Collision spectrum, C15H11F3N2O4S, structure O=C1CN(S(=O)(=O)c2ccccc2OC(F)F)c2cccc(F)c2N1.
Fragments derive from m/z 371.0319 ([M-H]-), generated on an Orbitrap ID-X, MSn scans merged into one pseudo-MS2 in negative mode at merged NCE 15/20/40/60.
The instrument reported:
| m/z | rel. int. | ion |
|---|---|---|
| 65.040 | 5 | C5H5- |
| 93.035 | 100 | C6H5O- |
| 135.037 | 2 | C7H4FN2- |
| 143.031 | 6 | C7H5F2O- |
| 163.031 | 10 | C8H4FN2O- |
| 206.993 | 29 | C7H5F2O3S- |
